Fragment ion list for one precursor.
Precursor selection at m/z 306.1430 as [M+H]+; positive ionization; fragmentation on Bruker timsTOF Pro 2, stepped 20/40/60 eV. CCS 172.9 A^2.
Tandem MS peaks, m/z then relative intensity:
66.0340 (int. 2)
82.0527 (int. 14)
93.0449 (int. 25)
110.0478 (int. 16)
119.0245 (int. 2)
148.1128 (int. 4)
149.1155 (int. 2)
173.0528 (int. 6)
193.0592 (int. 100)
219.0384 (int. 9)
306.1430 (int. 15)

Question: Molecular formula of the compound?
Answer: C13H18F3N3O2
Question: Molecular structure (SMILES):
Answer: CCC(CC)NC(=O)Nc1ccnc(OCC(F)(F)F)c1
